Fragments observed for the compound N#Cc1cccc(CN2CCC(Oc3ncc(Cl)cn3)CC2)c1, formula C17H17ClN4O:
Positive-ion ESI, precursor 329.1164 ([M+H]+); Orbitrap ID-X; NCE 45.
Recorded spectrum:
| m/z | rel. int. | ion |
|---|---|---|
| 55.0539 | 58 | C4H7+ |
| 56.0492 | 58 | C3H6N+ |
| 82.0647 | 246 | C5H8N+ |
| 84.0804 | 128 | C5H10N+ |
| 116.0491 | 999 | C8H6N+ |
| 131.0003 | 38 | C4H4ClN2O+ |
| 145.0757 | 347 | C9H9N2+ |
| 199.1230 | 305 | C13H15N2+ |
| 329.1171 | 55 | C17H18ClN4O+ |
